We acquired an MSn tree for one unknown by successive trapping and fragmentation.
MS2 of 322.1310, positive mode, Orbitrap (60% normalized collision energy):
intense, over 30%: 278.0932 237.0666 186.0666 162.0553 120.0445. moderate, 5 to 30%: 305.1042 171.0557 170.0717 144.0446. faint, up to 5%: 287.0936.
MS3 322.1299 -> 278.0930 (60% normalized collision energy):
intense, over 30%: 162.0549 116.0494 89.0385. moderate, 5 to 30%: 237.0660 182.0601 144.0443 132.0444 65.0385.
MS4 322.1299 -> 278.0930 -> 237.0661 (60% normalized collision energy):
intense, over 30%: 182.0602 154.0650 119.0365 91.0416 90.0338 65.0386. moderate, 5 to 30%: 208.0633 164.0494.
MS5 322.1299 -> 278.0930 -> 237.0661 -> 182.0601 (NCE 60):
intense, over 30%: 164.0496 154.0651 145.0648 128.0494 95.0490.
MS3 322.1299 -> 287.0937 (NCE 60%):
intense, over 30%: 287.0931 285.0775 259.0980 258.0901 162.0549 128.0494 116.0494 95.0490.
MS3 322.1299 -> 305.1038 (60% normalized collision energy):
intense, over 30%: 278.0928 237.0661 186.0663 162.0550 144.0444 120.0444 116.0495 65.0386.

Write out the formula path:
C17H16N5O2+ -(CH4N2)-> C16H12N3O2+ -(C2H3N)-> C14H9N2O2+ -(C2HNO)-> C12H8NO+
C17H16N5O2+ -(H5NO)-> C17H11N4O+
C17H16N5O2+ -(H3N)-> C17H13N4O2+
Adduct: [M+H]+
Formula: C17H15N5O2
Smiles: NC(=O)c1ccccc1Nc1ccnc(Nc2cccc(O)c2)n1
